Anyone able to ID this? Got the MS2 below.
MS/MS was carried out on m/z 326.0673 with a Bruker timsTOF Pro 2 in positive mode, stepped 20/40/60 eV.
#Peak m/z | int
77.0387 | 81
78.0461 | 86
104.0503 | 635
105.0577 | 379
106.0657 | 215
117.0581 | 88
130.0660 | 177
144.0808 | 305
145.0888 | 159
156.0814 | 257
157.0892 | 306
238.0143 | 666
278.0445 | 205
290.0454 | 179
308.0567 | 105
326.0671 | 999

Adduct [M+H]+ -> M = 326.0673 - 1.0073 = 325.0600 Da
Against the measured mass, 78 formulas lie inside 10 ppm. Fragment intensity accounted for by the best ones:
C9H9FN9O2P -0.2 ppm, 100%
C10H9ClFN9O -0.7 ppm, 100%
C12H14F3NO4S +1.4 ppm, 100%
C16H12N3O3P -4.9 ppm, 100%
The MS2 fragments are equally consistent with C12H14F3NO4S and with C16H12N3O3P; C12H14F3NO4S is the formula (+1.4 ppm, RDBE 5).
Breaking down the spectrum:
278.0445 C11H11F3NO2S+, loss of CH4O2
238.0143 C8H7F3NO2S+, loss of C4H8O2
157.0892 C11H11N+, loss of CH4F3O4S
144.0808 C10H10N+, loss of C2H5F3O4S
105.0577 C7H7N+, loss of C5H8F3O4S
Give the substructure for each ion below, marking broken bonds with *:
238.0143 *CNc1ccccc1S(=O)(=O)C(F)(F)F
105.0577 *CNc1ccccc1*
Hence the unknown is O=S(=O)(c1ccccc1NCC1(CO)COC1)C(F)(F)F, corresponding to C12H14F3NO4S.
